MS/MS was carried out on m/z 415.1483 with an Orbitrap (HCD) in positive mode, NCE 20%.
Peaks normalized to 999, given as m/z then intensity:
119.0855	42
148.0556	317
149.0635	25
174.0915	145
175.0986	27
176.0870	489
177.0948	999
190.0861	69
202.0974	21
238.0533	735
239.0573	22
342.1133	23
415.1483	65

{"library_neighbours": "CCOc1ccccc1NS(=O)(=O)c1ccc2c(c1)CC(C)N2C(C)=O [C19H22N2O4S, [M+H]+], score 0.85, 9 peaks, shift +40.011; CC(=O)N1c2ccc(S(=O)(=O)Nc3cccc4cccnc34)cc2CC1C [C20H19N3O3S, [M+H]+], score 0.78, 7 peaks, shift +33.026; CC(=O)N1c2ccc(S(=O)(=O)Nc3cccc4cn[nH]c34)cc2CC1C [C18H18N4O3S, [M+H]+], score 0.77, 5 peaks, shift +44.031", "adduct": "[M+H]+", "neutral_mass": "414.1413", "formula": "C22H23FN2O3S", "smiles": "CC(=O)N1c2ccc(S(=O)(=O)N3CC4(CCC4)c4c(F)cccc43)cc2CC1C"}
